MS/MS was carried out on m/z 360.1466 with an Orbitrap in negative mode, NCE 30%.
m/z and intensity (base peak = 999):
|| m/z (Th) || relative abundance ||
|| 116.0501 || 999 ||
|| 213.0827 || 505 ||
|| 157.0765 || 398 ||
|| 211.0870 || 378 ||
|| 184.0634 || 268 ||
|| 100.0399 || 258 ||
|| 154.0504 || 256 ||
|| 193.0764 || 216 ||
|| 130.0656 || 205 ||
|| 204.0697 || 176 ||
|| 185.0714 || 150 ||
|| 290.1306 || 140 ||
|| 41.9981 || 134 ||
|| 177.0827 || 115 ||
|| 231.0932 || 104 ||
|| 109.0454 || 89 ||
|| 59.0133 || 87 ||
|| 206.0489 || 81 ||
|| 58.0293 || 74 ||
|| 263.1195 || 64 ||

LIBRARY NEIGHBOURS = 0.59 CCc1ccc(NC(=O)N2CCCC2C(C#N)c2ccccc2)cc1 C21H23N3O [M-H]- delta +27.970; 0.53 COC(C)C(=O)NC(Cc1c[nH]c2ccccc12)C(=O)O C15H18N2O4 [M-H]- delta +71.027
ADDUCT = [M-H]-
FORMULA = C17H20FN5O3
FRAGMENTS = 157.0765 C10H9N2-; 154.0504 C7H8NO3-; 100.0399 C4H6NO2-
SMILES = CC(=O)N1CC(O)CC1C(=O)Nc1nnn(Cc2ccccc2F)c1C
